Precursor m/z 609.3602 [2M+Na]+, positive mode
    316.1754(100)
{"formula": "C14H23N5O2", "fragments": "316.1754 C14H23N5NaO2+", "instrument": "Bruker timsTOF Pro 2", "collision_energy": "60 eV", "ccs": "252.6"}
